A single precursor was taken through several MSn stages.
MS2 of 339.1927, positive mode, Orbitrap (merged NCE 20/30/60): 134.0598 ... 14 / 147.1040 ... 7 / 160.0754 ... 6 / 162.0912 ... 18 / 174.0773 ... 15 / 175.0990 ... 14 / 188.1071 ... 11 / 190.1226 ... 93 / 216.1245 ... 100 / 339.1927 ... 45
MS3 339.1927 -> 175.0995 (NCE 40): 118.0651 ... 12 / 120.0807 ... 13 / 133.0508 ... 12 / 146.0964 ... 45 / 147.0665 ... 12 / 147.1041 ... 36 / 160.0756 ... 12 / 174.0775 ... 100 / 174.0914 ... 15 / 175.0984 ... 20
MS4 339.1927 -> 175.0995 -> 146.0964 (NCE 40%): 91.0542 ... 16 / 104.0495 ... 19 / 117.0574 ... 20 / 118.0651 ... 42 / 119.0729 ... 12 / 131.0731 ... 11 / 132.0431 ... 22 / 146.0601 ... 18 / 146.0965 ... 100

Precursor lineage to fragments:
C18H23N6O+ -(C7H10N5)-> C11H13NO+ -(CHO)-> C10H12N+
Q: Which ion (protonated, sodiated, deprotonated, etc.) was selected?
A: [M+H]+
Q: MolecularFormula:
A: C18H22N6O
Q: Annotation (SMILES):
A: COc1cccc(N2CCCC(Nc3ncnc4c3cnn4C)C2)c1
